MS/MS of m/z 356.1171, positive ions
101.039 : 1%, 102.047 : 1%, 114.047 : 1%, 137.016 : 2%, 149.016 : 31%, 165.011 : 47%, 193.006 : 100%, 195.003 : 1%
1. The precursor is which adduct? [M+H]+
2. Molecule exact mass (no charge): 355.1088
3. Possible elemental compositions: C12H23ClF4NO2P (+2.0 ppm), C10H20ClFN7O2P (+2.7 ppm), C19H18ClN3O2 (+3.0 ppm), C16H22Cl2F3N (+4.7 ppm), C13H23Cl2N3O4 (+9.2 ppm); 86 CHNOPSFCl formulas within 10 ppm
4. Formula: C19H18ClN3O2
5. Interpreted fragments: 193.006 C10H6ClO2+; 165.011 C9H6ClO+; 149.016 C9H6Cl+
6. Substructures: amide; benzene ring; pyridine; piperazine; aryl chloride
7. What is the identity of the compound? 1-(6-chloro-2H-chromene-3-carbonyl)-4-(pyridin-2-yl)piperazine
8. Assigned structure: O=C(C1=Cc2cc(Cl)ccc2OC1)N1CCN(c2ccccn2)CC1
9. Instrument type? Bruker timsTOF Pro 2
10. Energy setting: 40 eV
11. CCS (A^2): 185.4
